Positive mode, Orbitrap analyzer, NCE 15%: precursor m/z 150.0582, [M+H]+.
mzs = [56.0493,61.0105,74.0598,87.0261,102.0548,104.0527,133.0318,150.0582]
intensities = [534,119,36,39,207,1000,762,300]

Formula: C5H11NO2S
Smiles: CSCCC(N)C(=O)O
Name: methionine
